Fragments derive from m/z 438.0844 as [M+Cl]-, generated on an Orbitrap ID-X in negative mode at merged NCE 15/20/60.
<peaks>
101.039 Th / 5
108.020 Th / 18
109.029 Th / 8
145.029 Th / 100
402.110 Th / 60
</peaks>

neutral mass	403.1168
formula	C22H17N3O5
groups	amide; benzene ring; pyrazole
smiles	O=C(Nc1cnn(CC2COc3ccccc3O2)c1)c1cc(=O)c2ccccc2o1
